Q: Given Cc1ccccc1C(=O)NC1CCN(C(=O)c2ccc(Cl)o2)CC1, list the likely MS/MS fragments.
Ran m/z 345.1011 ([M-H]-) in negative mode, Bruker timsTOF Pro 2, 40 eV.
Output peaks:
large [over 30%]: [217.1351 [C13H17N2O-]]
medium [5 to 30%]: [91.0560 [C7H7-], 92.9984 [C5HO2-], 110.0233 [C5H4NO2-], 309.1283]
small [up to 5%]: [113.0148]
CCS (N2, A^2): 189.0
